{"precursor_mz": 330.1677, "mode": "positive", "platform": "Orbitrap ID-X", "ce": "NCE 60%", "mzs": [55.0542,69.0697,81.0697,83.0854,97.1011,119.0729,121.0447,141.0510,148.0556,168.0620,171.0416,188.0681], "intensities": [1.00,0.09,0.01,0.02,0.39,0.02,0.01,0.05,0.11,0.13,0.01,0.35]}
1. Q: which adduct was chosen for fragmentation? [M+H]+
2. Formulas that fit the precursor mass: C17H22F3NO2 (+0.5 ppm), C11H24FN3O7 (+1.8 ppm), C12H23ClF3N5 (+3.1 ppm), C14H29ClFNO2S (+3.9 ppm), C13H29FNO3PS (+4.4 ppm); 19 CHNOPSFCl formulas within 5 ppm
3. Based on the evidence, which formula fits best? C17H22F3NO2
4. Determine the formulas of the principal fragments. 188.0681 C9H9F3N+; 168.0620 C9H8F2N+; 97.1011 C7H13+; 69.0697 C5H9+; 55.0542 C4H7+
5. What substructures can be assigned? amide; alcohol; benzene ring; trifluoromethyl
6. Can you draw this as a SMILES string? O=C(CC1CCCCC1)NCC(O)c1ccc(C(F)(F)F)cc1
